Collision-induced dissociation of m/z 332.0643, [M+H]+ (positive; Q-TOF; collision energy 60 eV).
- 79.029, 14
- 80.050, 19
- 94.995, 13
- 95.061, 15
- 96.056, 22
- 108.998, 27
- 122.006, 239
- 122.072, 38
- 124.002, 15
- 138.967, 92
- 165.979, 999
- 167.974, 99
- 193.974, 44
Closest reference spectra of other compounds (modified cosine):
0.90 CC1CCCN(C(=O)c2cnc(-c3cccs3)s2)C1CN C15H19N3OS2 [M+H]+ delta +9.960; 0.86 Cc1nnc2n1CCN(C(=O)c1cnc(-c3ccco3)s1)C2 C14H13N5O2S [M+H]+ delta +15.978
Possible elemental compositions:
C11H14N3O7P (+0.3 ppm), C16H8F3N3O2 (+0.5 ppm), C14H13N5OS2 (+2.6 ppm), C8H9F4N5O5 (+9.2 ppm), C14H10FN5O2S (+9.4 ppm); 86 CHNOPSFCl formulas within 10 ppm
Formula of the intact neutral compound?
C14H13N5OS2
Enter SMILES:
O=C(NCCNc1ncccn1)c1cnc(-c2cccs2)s1
Molecule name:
N-{2-[(pyrimidin-2-yl)amino]ethyl}-2-(thiophen-2-yl)-1,3-thiazole-5-carboxamide
